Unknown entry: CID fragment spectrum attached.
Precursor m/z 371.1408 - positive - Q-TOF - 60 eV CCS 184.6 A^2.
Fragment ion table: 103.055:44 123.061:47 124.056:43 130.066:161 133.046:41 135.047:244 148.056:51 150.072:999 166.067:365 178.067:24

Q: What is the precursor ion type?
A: [M+H]+
Q: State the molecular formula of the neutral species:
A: C20H19FN2O4
Q: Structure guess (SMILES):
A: O=C(CCN1C(=O)CCc2cc(F)ccc21)NCc1cccc(C(=O)O)c1
Q: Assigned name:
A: 3-{[3-(6-fluoro-2-oxo-1,2,3,4-tetrahydroquinolin-1-yl)propanamido]methyl}benzoic acid
